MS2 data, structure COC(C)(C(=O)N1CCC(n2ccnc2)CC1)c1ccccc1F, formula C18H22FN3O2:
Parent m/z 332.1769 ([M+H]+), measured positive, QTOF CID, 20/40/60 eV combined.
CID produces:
#m/e	INTENSITY	label
91.055	4
109.046	3	C7H6F+
114.092	8	C6H12NO+
121.046	7	C8H6F+
123.025	4
123.062	3	C8H8F+
153.072	100	C9H10FO+
204.119	5	C13H15FN+
232.114	10	C14H15FNO+
272.157	6	C16H19FN3+
300.152	20	C17H19FN3O+
332.178	58	C18H23FN3O2+
Ion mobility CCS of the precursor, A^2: 176.3
